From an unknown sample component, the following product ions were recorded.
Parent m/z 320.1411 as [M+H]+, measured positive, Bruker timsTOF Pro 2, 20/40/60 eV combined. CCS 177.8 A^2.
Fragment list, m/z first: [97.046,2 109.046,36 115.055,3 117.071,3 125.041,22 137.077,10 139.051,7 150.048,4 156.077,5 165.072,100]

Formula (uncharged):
C16H18FN3O3
Can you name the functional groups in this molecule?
amide; benzene ring; aryl fluoride
Suggested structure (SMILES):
Cc1noc(CCC(=O)NC2CCCOc3cc(F)ccc32)n1
